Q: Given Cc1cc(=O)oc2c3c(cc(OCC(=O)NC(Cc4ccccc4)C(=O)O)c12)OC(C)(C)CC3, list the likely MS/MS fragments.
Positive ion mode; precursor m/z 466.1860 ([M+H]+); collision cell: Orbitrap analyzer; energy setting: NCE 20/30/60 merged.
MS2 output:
91.0538 5
105.0695 4
115.0539 4
120.0804 12
130.0648 14
132.0805 100
160.0754 6
189.0544 4
205.0494 20
206.0811 6
217.0494 10
245.0443 12
301.1067 6
364.1176 7
410.1233 26
466.1856 19
